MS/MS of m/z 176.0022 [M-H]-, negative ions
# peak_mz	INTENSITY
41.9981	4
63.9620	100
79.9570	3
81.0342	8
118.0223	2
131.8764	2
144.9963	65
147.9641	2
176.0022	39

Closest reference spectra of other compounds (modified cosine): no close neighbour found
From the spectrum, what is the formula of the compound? C5H7NO4S
Name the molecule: Cimlanod
Give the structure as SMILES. Cc1ccc(S(=O)(=O)NO)o1
Instrument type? Orbitrap ID-X
Collision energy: NCE 15
